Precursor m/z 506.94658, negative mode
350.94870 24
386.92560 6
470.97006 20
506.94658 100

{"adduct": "[M-H]-", "formula": "C22H12Cl4N2O4", "class": "Organooxygen compounds / Carbonyl compounds", "smiles": "O=C(c1ccccc1O)c1[nH]c(Cl)c(Cl)c1-n1c(C(=O)c2ccccc2O)cc(Cl)c1Cl", "name": "Marinopyrrole A", "instrument": "Orbitrap ID-X", "collision_energy": "NCE 20%"}
